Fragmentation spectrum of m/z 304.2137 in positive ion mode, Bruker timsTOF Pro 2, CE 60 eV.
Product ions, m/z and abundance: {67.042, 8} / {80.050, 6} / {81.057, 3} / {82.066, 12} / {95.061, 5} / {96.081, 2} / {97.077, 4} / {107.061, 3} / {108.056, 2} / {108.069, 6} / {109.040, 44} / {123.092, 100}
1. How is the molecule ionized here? [M+H]+
2. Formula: C16H25N5O
3. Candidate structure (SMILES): Cc1n[nH]c(C)c1CCNC(=O)c1cc(C)n(C(C)(C)C)n1
